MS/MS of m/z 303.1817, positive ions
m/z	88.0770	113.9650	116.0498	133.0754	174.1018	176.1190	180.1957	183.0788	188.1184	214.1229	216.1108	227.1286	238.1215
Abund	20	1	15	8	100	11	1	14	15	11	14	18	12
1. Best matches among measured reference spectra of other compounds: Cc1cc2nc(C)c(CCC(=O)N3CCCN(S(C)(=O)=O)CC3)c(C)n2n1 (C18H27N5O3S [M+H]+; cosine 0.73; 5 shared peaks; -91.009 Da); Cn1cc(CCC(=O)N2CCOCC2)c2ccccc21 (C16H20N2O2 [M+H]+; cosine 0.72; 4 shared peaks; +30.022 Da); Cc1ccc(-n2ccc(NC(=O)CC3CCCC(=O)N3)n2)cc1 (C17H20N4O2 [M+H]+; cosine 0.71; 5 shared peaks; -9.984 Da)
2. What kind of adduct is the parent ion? [M+H-CH3OH]+
3. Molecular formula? C17H26N4O3
4. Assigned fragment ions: 227.1286 C13H15N4+; 188.1184 C11H14N3+; 176.1190 C10H14N3+; 174.1018 C10H12N3+; 88.0770 C4H10NO+
5. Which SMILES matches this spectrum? COC(OC)C(C)NC(=O)CCc1c(C)nc2cc(C)nn2c1C
6. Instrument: Bruker timsTOF Pro 2
7. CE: 40 eV
8. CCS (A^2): 169.4
